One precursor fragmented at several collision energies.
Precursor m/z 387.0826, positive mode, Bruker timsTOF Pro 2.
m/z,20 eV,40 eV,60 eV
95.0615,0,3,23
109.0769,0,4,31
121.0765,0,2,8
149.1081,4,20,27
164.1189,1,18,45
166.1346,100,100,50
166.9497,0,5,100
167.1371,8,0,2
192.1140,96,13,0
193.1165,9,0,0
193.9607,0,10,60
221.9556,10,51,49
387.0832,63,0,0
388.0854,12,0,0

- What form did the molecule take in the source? [M+H]+
- Exercise: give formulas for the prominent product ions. 221.9556 C9H5BrNO+, 193.9607 C8H5BrN+, 192.1140 C10H14N3O+, 166.1346 C9H16N3+, 164.1189 C9H14N3+, 149.1081 C9H13N2+, 109.0769 C6H9N2+, 95.0615 C5H7N2+
- Best-fit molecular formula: C18H19BrN4O
- Candidate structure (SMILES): Cc1cc(C2CCN(C(=O)c3cc4ccc(Br)cc4[nH]3)CC2)[nH]n1
